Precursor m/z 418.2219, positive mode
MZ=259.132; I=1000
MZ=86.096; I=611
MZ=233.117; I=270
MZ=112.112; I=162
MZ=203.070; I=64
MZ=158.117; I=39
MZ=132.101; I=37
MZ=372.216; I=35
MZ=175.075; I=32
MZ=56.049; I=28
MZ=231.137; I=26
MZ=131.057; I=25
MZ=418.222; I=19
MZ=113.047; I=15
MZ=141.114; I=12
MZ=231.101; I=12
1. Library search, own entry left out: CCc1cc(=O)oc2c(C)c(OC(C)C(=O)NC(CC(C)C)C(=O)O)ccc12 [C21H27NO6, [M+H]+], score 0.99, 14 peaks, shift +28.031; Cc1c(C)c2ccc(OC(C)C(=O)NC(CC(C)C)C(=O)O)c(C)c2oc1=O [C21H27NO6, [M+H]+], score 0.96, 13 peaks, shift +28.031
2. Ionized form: [M+H]+
3. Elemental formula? C23H31NO6
4. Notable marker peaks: 86.096 = leucine/isoleucine immonium
5. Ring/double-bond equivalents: 9
6. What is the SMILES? CCCCc1cc(=O)oc2c(C)c(OC(C)C(=O)NC(CC(C)C)C(=O)O)ccc12
7. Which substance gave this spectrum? EiM07-16987
8. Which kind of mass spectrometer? Orbitrap ID-X
9. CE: NCE 30%
